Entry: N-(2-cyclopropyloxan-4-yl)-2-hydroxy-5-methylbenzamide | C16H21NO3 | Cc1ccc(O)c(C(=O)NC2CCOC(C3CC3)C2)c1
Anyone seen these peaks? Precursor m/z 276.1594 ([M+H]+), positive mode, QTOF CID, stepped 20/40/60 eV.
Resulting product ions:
S, above 30% of base peak at m/z 135.0447 [C8H7O2+], 79.0546 [C6H7+], 77.0391 [C6H5+], 107.0859 [C8H11+], 91.0546 [C7H7+].
M, 5-30% at m/z 276.1596 [C16H22NO3+], 152.0710 [C8H10NO2+], 107.0497 [C7H7O+], 81.0702 [C6H9+], 125.0965 [C8H13O+], 208.0973 [C11H14NO3+], 142.1232 [C8H16NO+].
